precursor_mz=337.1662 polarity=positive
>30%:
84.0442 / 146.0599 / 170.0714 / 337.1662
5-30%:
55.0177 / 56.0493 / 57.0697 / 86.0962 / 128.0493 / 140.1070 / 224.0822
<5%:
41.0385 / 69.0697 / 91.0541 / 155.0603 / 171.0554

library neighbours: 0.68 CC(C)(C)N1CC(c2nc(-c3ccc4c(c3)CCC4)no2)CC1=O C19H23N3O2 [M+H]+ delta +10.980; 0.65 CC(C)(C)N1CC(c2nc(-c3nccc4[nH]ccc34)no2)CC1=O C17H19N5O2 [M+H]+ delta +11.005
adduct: [M+H]+
neutral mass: 336.1586
formula: C19H20N4O2
smiles: CC(C)CN1CC(c2nc(-c3nccc4ccccc34)no2)CC1=O
instrument: Orbitrap ID-X
collision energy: stepped or merged NCE 20/45/60
